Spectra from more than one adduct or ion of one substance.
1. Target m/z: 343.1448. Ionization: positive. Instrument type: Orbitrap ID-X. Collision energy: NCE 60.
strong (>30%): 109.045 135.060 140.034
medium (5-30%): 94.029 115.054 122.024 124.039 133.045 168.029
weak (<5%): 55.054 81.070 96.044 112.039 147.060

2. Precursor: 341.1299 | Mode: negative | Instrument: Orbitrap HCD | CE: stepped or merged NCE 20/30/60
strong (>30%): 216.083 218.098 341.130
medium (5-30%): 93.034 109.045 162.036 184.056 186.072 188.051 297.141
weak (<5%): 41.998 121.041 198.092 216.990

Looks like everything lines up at 342.1375 from 343.1448 as [M+H]+; 342.1372 from 341.1299 as [M-H]- neutral.
Formula: C19H19FN2O3
Annotate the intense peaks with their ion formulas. from the [M-H]- precursor, 297.141 C18H18FN2O-; 218.098 C13H13FNO-; 186.072 C12H9FN-; 162.036 C9H5FNO-; 109.045 C7H6F-
Enter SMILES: O=C(O)c1cccc(C(=O)N2CCCCC2Cc2ccc(F)cc2)n1
